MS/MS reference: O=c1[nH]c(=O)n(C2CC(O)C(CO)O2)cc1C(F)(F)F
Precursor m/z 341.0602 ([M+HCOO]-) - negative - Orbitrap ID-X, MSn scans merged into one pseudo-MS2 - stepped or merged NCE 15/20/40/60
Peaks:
TALL (over 30%): m/z 41.998 [CNO-] / 295.054 [C10H10F3N2O5-]
MEDIUM (5 to 30%): m/z 116.031 / 179.007 [C8HF2N2O-] / 180.027 / 252.048 [C9H9F3NO4-]
SHORT (up to 5%): m/z 66.035 / 222.038
